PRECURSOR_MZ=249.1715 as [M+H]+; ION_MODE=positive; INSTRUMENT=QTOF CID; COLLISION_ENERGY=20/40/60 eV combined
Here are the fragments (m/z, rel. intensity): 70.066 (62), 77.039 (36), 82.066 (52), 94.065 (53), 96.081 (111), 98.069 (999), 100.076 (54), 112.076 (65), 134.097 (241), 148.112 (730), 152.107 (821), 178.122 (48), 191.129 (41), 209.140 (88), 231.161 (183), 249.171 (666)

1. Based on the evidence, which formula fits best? C13H20N4O
2. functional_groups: alcohol; tertiary amine; piperidine; alkyne
3. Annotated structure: C1N(CC#CC)CCCC1(O)Cc1nncn1C
